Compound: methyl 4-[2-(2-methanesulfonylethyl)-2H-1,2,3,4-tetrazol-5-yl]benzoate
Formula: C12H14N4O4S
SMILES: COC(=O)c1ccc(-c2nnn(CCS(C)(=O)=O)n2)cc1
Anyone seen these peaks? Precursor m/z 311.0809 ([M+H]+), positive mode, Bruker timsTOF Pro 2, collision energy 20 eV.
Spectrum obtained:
ions <- data.frame(mass = c(78.985, 107.017, 109.012, 122.028, 162.056, 204.088, 205.072, 231.088, 251.050, 283.075, 285.076, 311.081),
  height = c(22, 71, 3, 12, 4, 2, 3, 19, 6, 42, 3, 100))
Collision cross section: 172.8
